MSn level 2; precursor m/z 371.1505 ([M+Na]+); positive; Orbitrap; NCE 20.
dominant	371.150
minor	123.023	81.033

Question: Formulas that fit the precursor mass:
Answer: C11H27Cl2FN6O (+1.5 ppm), C17H24N4O2S (-2.1 ppm), C13H27ClF2N2O4 (-4.2 ppm); 30 CHNOPSFCl formulas within 5 ppm
Question: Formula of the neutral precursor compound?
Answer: C17H24N4O2S
Question: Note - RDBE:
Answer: 8
Question: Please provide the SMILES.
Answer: CCCCS(=O)(=O)NCCn1nc(-c2ccccn2)cc1C1CC1
